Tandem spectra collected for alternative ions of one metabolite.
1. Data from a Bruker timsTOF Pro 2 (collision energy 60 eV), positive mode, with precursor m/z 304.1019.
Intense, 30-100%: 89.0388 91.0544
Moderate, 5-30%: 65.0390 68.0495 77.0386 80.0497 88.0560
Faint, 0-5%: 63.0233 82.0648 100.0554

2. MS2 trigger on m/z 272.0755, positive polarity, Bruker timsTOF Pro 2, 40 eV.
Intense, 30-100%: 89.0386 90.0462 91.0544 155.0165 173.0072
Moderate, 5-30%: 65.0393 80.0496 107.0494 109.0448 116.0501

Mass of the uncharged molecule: 303.0946 from 304.1019 as [M+H]+, 303.0944 from 272.0755 as [M+H-CH3OH]+.
Give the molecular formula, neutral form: C13H18FNO4S
Formula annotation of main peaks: from the [M+H]+ precursor, 91.0544 C7H7+, 89.0388 C7H5+, 88.0560 C4H7FN+, 80.0497 C5H6N+, 65.0390 C5H5+
What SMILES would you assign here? COCc1cccc(S(=O)(=O)N2CC(F)CC2CO)c1
Name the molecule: [(2S,4S)-4-fluoro-1-[3-(methoxymethyl)benzenesulfonyl]pyrrolidin-2-yl]methanol
